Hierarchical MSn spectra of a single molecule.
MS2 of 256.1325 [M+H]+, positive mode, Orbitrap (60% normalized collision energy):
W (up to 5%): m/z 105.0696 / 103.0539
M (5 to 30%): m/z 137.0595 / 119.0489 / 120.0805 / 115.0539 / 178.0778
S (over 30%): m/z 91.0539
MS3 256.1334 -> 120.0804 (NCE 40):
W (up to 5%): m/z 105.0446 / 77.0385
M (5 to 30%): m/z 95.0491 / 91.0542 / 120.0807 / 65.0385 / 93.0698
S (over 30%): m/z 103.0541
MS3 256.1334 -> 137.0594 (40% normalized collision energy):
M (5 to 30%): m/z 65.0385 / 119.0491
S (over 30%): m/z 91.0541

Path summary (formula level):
C16H18NO2+ -(C8H8O2)-> C8H10N+
C16H18NO2+ -(C8H9N)-> C8H9O2+
1. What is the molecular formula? C16H17NO2
2. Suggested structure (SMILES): Oc1cc2c(cc1O)C(c1ccccc1)CNCC2
